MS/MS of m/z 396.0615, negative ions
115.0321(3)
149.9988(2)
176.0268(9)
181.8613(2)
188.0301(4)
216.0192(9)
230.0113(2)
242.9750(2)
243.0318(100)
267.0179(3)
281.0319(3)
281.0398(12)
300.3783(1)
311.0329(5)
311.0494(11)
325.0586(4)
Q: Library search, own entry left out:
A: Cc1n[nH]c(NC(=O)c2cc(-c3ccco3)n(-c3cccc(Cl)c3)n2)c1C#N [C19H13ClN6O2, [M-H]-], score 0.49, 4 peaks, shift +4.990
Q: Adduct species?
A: [M-H]-
Q: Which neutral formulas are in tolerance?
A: C17H12ClN7O3 (-0.6 ppm), C14H12FN5O8 (+4.5 ppm), C11H13F6N3O6 (-5.2 ppm), C12H12FN9O4S (-7.4 ppm), C16H13F2N3O7 (-8.5 ppm); 201 CHNOPSFCl formulas within 10 ppm
Q: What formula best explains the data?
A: C17H12ClN7O3
Q: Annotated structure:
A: NC(=O)c1[nH]nnc1NC(=O)c1cc(-c2ccco2)n(-c2cccc(Cl)c2)n1
Q: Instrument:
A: Bruker timsTOF Pro 2
Q: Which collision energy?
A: 40 eV
Q: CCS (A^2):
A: 198.7
